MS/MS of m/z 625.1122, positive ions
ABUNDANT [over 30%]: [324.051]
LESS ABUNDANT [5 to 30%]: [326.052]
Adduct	[2M+Na]+
Formula	C12H15NO6S
Rdbe	6
Smiles	O=C(O)CCNS(=O)(=O)c1ccc2c(c1)OCCCO2
Instrument	Bruker timsTOF Pro 2
Collision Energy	stepped 20/40/60 eV
Ccs	246.0
